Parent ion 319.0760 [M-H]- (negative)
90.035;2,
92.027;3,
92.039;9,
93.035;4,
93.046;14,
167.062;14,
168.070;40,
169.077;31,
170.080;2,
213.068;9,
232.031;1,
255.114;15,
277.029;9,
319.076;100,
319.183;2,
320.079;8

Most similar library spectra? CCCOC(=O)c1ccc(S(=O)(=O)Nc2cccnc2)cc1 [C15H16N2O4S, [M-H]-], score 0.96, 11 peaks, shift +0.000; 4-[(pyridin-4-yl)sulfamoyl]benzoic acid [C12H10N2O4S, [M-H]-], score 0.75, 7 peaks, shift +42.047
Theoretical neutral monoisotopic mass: 320.0831
Composition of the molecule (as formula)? C15H16N2O4S
What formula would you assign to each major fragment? 277.029 C12H9N2O4S-; 93.046 C5H5N2-; 93.035 C6H5O-; 92.039 C5H4N2-
2D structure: CCCOC(=O)c1ccc(S(=O)(=O)Nc2ccncc2)cc1
MS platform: Bruker timsTOF Pro 2
Which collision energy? 20/40/60 eV combined
CCS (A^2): 179.2
